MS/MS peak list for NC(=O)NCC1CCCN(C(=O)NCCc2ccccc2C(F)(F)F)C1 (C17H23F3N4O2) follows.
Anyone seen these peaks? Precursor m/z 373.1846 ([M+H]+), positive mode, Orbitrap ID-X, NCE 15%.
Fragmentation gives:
strong (>30%): 356.1577
medium (5-30%): 373.1842 141.1019
weak (<5%): 158.1284 150.0710
